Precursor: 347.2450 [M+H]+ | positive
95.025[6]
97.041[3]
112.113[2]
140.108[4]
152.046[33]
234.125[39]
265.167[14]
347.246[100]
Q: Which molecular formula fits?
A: C19H30N4O2
Q: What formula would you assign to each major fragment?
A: 265.167 C13H21N4O2+, 234.125 C12H16N3O2+, 152.046 C6H6N3O2+
Q: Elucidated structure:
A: CC1CCN(C(=O)c2cnn(CC(=O)NC3CCCCC3)c2)C(C)C1
Q: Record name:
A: N-cyclohexyl-2-[4-(2,4-dimethylpiperidine-1-carbonyl)-1H-pyrazol-1-yl]acetamide
Q: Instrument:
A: Bruker timsTOF Pro 2
Q: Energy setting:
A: 20/40/60 eV combined
Q: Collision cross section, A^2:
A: 194.9
